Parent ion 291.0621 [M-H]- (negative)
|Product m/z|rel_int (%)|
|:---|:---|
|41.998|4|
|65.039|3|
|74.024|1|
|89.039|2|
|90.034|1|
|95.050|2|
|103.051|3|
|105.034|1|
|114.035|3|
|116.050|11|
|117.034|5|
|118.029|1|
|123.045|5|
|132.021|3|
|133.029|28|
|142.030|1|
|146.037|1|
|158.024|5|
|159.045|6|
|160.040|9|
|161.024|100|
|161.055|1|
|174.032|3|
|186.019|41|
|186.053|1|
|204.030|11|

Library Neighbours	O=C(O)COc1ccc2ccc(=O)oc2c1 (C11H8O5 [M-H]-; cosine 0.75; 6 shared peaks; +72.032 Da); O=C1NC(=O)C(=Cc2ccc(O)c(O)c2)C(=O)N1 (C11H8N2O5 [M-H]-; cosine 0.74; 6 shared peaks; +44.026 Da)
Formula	C13H12N2O6
Precursor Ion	C13H11N2O6-
Diagnostic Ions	41.998 = cyanate
Smiles	C(N)(CNC(=O)c1cc2ccc(O)cc2oc1=O)C(=O)O
Name	HADA
Instrument	Orbitrap ID-X
Collision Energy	NCE 60%
